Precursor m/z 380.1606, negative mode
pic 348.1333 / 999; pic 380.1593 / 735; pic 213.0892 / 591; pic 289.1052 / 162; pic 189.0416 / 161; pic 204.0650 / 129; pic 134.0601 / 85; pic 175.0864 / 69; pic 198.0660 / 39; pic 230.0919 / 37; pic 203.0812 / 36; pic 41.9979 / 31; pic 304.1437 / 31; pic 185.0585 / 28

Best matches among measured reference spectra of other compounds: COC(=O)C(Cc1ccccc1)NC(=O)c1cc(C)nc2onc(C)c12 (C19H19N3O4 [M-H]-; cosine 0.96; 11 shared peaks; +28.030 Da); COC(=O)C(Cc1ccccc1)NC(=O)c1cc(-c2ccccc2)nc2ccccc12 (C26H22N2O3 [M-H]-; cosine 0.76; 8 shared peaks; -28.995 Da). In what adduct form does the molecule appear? [M-H]-. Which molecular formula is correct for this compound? C21H23N3O4. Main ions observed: 348.1333 C20H18N3O3-, 289.1052 C14H15N3O4-, 204.0650 C11H10NO3-, 189.0416 C10H7NO3-, 134.0601 C8H8NO-. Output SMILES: COC(=O)C(Cc1ccccc1)NC(=O)c1cc(C(C)C)nc2onc(C)c12. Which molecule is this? EiM08-20111. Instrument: Orbitrap ID-X. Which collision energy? NCE 20.
